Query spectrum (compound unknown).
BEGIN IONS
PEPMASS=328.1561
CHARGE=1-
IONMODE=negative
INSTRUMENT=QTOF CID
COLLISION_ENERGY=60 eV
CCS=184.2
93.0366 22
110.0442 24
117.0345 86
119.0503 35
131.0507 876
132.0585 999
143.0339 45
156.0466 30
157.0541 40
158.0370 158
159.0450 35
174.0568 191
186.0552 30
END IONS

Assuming [M-H]-, what neutral mass results? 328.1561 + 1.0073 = 329.1634 Da.
Within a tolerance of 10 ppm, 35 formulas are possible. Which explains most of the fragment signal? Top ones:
C19H23NO4 +2.0 ppm, 98%
C13H24N5O3P +5.2 ppm, 98%
C12H20FN7O3 +6.7 ppm, 100%
C17H22F3NO2 +9.5 ppm, 98%
Coverage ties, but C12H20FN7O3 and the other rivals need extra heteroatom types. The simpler C19H23NO4 is right (+2.0 ppm; RDBE 9).
Working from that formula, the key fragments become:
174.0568 C10H8NO2-, loss of C9H14O2
158.0370 C10H6O2-, loss of C9H16NO2
157.0541 C10H7NO-, loss of C9H15O3
132.0585 C9H8O-, loss of C10H14NO3
131.0507 C9H7O-, loss of C10H15NO3
119.0503 C8H7O-, loss of C11H15NO3
117.0345 C8H5O-, loss of C11H17NO3
We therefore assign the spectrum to COc1ccc(C2CC2C(=O)N2CCC3(C(=O)O)CCCC23)cc1, a compound of formula C19H23NO4.
